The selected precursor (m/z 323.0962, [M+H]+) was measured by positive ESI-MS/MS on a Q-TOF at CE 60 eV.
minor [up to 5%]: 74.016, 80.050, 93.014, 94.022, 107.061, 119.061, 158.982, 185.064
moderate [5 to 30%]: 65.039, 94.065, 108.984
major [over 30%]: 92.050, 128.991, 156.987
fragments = 156.987 C7H3ClFO+, 128.991 C6H3ClF+, 108.984 C6H2Cl+, 107.061 C6H7N2+, 94.065 C6H8N+, 92.050 C6H6N+
formula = C16H16ClFN2O2
rdbe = 9
groups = amide, methoxy, benzene ring, pyridine, aryl fluoride, aryl chloride
smiles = COCCN(Cc1cccnc1)C(=O)c1ccc(Cl)cc1F
name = 4-chloro-2-fluoro-N-(2-methoxyethyl)-N-[(pyridin-3-yl)methyl]benzamide
